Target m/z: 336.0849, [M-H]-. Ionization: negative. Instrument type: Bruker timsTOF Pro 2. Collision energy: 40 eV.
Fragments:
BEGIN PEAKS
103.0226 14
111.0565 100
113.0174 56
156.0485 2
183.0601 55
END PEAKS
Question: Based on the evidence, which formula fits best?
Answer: C15H19N3O2S2
Question: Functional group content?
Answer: amide; thiophene; thiazole
Question: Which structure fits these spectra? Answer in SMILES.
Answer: Cc1csc(CNC(=O)Cc2csc(NC(=O)C(C)C)n2)c1
